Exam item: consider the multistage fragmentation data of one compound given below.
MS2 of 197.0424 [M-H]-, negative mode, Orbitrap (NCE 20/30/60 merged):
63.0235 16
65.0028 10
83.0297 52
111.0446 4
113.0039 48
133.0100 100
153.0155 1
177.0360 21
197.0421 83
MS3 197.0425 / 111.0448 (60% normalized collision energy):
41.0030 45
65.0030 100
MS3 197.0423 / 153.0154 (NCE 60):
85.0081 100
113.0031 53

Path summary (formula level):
C7H8F3O3-, minus CHF3O gives C6H7O2-
1. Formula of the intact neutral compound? C7H9F3O3
2. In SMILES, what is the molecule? CC1OCC(C(F)(F)F)C1C(=O)O
